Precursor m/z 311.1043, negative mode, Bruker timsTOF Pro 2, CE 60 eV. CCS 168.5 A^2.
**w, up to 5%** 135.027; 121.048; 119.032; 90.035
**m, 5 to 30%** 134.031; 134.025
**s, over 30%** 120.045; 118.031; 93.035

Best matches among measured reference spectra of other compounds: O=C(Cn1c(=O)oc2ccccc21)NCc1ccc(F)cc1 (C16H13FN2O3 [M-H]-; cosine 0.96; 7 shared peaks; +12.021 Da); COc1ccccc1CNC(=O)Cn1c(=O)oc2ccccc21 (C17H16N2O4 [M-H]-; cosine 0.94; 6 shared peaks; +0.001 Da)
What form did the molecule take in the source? [M-H]-
Possible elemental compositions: C17H16N2O4 (+1.8 ppm), C16H21ClO4 (-4.0 ppm), C11H17N6O3P (+5.1 ppm), C11H18F2N2O6 (-5.5 ppm); 53 CHNOPSFCl formulas within 10 ppm
Identify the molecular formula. C17H16N2O4
Class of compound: Organoheterocyclic compounds > Benzoxazoles
Annotated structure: COc1cccc(CNC(=O)Cn2c(=O)oc3ccccc32)c1
